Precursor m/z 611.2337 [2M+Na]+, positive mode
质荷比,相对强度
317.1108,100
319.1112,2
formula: C14H18N2O5
rdbe: 7
instrument: Bruker timsTOF Pro 2
collision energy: 40 eV
ccs: 234.9
